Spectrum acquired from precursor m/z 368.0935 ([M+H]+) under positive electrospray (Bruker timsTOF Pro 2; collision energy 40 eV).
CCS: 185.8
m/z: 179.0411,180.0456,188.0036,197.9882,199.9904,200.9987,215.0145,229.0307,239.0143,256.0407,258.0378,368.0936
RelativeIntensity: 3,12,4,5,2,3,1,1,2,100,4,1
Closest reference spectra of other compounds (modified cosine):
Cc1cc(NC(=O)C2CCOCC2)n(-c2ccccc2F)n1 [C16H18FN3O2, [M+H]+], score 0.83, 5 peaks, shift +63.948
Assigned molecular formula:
C17H19Cl2N3O2
Major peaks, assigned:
256.0407 C11H12Cl2N3+
Structure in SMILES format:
Cc1nn(-c2ccc(Cl)c(Cl)c2)c(NC(=O)C2CCOCC2)c1C
